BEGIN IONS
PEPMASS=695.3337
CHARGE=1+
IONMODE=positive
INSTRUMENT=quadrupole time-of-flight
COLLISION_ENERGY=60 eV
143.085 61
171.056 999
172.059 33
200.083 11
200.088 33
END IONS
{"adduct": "[2M+H]+", "neutral_mass": "347.1634", "formula": "C21H21N3O2", "fragments": "171.056 C10H7N2O+; 143.085 C11H11+", "rdbe": "13", "smiles": "O=C(NCC1CCOC1c1ccccc1)c1c[nH]nc1-c1ccccc1"}
